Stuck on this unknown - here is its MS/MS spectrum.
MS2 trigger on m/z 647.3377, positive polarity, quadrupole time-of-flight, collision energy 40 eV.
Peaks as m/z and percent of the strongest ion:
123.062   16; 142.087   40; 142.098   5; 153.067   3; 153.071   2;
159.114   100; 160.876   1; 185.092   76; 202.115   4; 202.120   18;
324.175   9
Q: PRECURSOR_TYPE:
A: [2M+H]+
Q: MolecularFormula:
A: C16H22FN3O3
Q: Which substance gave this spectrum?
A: methyl 3-({[1-(4-fluorophenyl)ethyl]carbamoyl}amino)piperidine-1-carboxylate
Q: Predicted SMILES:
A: COC(=O)N1CCCC(NC(=O)NC(C)c2ccc(F)cc2)C1
